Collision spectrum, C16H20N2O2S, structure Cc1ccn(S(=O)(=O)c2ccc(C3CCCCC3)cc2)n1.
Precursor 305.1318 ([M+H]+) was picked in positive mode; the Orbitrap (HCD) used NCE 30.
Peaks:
peak;Peak m/z;intensity
1;187.123;100
2;223.079;35
3;177.127;22
4;91.054;11
5;117.070;4
6;105.070;3
7;305.132;2
8;131.086;2
